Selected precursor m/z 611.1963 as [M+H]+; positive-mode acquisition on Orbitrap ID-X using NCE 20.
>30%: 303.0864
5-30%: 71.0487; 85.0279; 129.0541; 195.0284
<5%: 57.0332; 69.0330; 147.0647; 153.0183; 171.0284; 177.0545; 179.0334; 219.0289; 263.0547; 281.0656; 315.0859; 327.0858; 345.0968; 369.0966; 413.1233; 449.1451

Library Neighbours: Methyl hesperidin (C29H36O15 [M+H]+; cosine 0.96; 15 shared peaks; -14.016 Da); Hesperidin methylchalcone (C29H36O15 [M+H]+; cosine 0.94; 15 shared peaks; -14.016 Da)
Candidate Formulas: C36H27ClN6O2 (+1.0 ppm), C28H34O15 (-1.2 ppm), C44H25F3 (-3.0 ppm); 451 CHNOPSFCl formulas within 5 ppm
Formula: C28H34O15
Np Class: Shikimates and Phenylpropanoids; Flavonoids; Flavanones
Smiles: COc1ccc(C2CC(=O)c3c(O)cc(OC4OC(CO)C(O)C(O)C4OC4OC(C)C(O)C(O)C4O)cc3O2)cc1O
Name: Neohesperidin
